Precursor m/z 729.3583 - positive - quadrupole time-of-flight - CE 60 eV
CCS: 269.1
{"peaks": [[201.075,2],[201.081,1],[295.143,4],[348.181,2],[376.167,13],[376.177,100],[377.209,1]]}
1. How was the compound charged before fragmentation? [2M+Na]+
2. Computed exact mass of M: 353.1852
3. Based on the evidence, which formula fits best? C19H23N5O2
4. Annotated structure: Cc1cc(C(=O)NCCc2nnc3n2CCC3)c(C)n1Cc1ccco1
